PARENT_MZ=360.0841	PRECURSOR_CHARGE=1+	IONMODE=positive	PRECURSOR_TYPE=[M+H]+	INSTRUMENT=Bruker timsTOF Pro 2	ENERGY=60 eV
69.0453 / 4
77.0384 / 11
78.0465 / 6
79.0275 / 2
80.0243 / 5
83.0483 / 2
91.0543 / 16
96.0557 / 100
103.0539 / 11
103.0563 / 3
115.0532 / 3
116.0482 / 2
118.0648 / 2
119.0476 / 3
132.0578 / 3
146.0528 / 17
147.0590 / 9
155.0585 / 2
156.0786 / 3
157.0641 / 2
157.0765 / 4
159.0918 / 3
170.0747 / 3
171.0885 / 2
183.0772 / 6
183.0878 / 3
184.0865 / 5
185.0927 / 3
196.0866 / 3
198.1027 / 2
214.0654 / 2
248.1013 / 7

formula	C14H15F2N3O4S
smiles	CCc1ccc(S(=O)(=O)Nc2ccn(CC(F)F)n2)cc1C(=O)O
